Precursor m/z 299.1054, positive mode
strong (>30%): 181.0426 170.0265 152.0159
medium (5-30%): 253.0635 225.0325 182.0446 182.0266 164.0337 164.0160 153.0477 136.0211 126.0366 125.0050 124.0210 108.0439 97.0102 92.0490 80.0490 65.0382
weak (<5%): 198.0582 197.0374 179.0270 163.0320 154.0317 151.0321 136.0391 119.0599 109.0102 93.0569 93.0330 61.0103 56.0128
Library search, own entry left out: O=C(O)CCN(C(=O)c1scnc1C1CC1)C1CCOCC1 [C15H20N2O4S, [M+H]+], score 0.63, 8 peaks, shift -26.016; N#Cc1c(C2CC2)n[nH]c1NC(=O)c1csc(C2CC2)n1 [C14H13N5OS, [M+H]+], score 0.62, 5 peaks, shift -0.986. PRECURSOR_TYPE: [M+H]+. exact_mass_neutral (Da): 298.0987. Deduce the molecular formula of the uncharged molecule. C13H18N2O4S. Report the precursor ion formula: C13H19N2O4S+. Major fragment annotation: 181.0426 C8H9N2OS+, 170.0265 C7H8NO2S+, 164.0160 C8H6NOS+, 152.0159 C7H6NOS+, 136.0211 C7H6NS+. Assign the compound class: Organoheterocyclic compounds > Thiophenes. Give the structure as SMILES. CCOC(=O)c1c(N)sc2c1CCN(C(=O)OCC)C2. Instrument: Orbitrap ID-X. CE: NCE 60%.
